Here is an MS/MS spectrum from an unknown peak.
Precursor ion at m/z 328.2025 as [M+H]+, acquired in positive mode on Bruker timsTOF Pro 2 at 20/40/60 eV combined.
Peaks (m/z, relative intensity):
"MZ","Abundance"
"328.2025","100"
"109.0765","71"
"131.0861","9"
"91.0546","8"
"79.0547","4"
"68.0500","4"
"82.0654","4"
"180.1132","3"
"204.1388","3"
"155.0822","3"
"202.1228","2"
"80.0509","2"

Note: [M+H]+ assumed; M = 328.2025 - 1.0073 = 327.1952 Da.
10 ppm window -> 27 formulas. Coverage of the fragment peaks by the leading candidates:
C12H25N9S -0.4 ppm, 98%
C19H25N3O2 +1.7 ppm, 98%
C14H26ClN7 +4.3 ppm, 98%
C19H25N3O2 and C12H25N9S explain the fragments about equally well. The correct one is C19H25N3O2 (+1.7 ppm, RDBE 9).
Diagnostic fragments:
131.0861 C10H11+, loss of C9H15N3O2
109.0765 C6H9N2+, loss of C13H17NO2
91.0546 C7H7+, loss of C12H19N3O2; benzyl/tropylium
79.0547 C6H7+, loss of C13H19N3O2
68.0500 C4H6N+, loss of C15H20N2O2
Substructures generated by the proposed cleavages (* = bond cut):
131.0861 *CC(*)CCc1ccccc1
109.0765 *Cn1nc(C)cc1C
91.0546 *Cc1ccccc1
79.0547 *c1ccccc1
Assigned: 2-(3,5-dimethyl-1H-pyrazol-1-yl)-1-[2-(2-phenylethyl)morpholin-4-yl]ethan-1-one / C19H25N3O2 / Cc1cc(C)n(CC(=O)N2CCOC(CCc3ccccc3)C2)n1
